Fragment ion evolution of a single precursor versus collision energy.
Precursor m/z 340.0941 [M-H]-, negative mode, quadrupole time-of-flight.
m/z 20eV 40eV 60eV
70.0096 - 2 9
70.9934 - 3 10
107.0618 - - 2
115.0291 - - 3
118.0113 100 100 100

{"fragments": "118.0113 C4H2F2NO-", "formula": "C15H17F2N3O2S", "smiles": "Cc1nc(C2CC2)sc1C(=O)NC(C)(C)c1cc(C(F)F)on1", "name": "2-cyclopropyl-N-{2-[5-(difluoromethyl)-1,2-oxazol-3-yl]propan-2-yl}-4-methyl-1,3-thiazole-5-carboxamide"}
